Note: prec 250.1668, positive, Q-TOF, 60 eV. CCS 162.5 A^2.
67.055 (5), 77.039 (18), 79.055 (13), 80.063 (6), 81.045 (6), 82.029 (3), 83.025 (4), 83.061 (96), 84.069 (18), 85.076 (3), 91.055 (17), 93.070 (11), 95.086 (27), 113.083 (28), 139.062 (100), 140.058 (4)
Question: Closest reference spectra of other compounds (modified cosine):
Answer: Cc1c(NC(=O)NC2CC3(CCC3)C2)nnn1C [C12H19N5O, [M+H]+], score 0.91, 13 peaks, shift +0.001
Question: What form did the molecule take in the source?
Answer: [M+H]+
Question: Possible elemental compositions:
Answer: C12H19N5O (+2.3 ppm), C9H20FN5O2 (-2.3 ppm), C12H27NS2 (+4.1 ppm), C11H24ClN3O (-5.1 ppm), C11H23NO5 (+7.6 ppm); 6 CHNOPSFCl formulas within 10 ppm
Question: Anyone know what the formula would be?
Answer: C12H19N5O
Question: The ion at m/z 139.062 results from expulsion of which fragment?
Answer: C7H13N
Question: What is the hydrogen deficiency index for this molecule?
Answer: 6
Question: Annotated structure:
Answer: Cc1c(NC(=O)NCC2CC=CCC2)nnn1C
